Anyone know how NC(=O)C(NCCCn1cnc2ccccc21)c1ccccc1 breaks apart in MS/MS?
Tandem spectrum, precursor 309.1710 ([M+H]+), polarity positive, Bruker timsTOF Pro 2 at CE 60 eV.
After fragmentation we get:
mz = [77.0385, 79.0543, 91.0547, 92.0497, 104.0496, 106.0656, 118.0651, 119.0613, 131.0621, 133.0761, 134.0612, 146.0972];
ab = [9, 32, 100, 5, 3, 74, 16, 7, 4, 3, 3, 21];
assignment = ["C6H5+", "C6H7+", "C7H7+", "", "C7H6N+", "C7H8N+", "C8H8N+", "C7H7N2+", "C8H7N2+", "C8H9N2+", "C8H8NO+", "C10H12N+"]
